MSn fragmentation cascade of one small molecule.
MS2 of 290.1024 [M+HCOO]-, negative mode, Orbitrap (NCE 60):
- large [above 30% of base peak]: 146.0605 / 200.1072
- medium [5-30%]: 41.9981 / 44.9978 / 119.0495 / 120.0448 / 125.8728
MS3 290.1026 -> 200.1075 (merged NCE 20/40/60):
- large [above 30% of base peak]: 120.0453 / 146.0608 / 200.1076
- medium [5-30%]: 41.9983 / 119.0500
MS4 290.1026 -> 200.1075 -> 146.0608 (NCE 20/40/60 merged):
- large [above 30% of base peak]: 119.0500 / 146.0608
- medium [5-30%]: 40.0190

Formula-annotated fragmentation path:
C15H16NO5- -(C2H2O4)-> C13H14NO- -(C4H6)-> C9H8NO-
1. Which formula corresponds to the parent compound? C14H15NO3
2. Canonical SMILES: O=C(O)c1cccc(C(=O)NC2CC=CCC2)c1
